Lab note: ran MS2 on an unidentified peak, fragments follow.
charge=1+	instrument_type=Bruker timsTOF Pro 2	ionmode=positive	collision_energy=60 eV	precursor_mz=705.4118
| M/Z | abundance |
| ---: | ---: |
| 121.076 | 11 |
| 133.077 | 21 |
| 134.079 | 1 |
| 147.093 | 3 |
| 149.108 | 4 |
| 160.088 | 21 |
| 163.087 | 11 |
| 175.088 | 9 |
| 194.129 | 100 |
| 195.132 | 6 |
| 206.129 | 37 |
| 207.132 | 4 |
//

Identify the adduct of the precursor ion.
[2M+H]+
Formula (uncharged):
C19H24N6O
Which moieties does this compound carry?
lactam; nitrile; pyridine; pyrazole
Propose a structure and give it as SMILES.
Cc1cc(C)c(C#N)c(NCC2CCC(=O)N(C)C2c2cnn(C)c2)n1
